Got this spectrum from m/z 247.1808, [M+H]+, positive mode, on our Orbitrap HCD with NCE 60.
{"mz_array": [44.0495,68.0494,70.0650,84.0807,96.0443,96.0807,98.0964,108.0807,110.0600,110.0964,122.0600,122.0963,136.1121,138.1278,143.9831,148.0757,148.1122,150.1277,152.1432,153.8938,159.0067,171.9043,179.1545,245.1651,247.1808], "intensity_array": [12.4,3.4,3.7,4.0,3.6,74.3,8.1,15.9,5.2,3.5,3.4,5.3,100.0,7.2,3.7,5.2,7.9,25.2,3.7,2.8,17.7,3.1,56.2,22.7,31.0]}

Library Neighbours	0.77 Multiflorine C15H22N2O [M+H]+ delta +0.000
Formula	C15H22N2O
Np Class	Alkaloids; Lysine alkaloids; Quinolizidine alkaloids
Smiles	O=C1C=CCC2C3CCCN4CCCC(CN12)C34
Name	Sophocarpine
Main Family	Fabaceae
